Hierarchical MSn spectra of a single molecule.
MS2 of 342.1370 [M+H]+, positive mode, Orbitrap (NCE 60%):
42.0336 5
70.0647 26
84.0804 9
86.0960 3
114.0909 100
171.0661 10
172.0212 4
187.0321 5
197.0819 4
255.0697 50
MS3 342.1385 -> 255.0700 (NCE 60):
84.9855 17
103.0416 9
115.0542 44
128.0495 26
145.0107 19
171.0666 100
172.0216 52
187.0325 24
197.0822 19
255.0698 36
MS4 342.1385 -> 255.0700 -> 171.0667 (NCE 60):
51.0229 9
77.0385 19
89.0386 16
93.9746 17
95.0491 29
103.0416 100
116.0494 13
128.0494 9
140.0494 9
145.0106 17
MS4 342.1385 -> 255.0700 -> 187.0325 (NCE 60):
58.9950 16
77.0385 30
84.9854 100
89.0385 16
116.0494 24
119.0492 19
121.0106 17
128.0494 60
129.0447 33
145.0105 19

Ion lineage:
C17H20N5OS+ -(C4H9NO)-> C13H11N4S+
So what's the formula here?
C17H19N5OS
Putative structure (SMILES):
c1ccc(-c2cc(SCCN3CCOCC3)n3ncnc3n2)cc1
